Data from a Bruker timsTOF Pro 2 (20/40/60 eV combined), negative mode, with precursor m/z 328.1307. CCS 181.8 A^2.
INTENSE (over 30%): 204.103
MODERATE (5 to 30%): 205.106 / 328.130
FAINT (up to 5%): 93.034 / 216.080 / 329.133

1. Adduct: [M-H]-
2. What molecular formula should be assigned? C17H19N3O4
3. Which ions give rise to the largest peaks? 204.103 C12H14NO2-
4. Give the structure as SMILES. O=C(O)Cn1ccc(NC(=O)c2ccc(OC3CCCC3)cc2)n1
